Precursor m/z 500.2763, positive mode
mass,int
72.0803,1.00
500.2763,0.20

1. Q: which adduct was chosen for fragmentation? [M+H]+
2. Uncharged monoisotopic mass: 499.2696
3. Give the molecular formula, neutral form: C28H33N7O2
4. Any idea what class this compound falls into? Organoheterocyclic compounds > Indoles and derivatives > N-alkylindoles
5. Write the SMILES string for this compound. C=CC(=O)Nc1cc(Nc2nccc(-c3cn(C)c4ccccc34)n2)c(OC)cc1N(C)CCN(C)C
6. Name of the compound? osimertinib
7. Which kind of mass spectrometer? Orbitrap ID-X
8. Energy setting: 20% (normalized)
